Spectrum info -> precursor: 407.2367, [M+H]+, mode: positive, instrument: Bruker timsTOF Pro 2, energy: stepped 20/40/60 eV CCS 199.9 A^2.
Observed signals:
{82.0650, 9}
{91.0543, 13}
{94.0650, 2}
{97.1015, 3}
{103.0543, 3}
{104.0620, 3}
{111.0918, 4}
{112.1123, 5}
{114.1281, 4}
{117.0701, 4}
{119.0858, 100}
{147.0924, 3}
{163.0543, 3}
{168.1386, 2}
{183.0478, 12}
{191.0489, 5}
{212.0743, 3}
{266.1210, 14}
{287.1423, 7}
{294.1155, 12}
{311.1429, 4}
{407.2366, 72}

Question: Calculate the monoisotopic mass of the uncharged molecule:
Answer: 406.2290
Question: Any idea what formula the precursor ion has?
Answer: C22H35N2O3S+
Question: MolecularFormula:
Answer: C22H34N2O3S
Question: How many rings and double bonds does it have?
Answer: 7
Question: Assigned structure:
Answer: Cc1cc(C)c(S(=O)(=O)N2CCC(C(=O)NC3CCCCCC3)CC2)c(C)c1
Question: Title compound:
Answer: N-cycloheptyl-1-(2,4,6-trimethylbenzenesulfonyl)piperidine-4-carboxamide
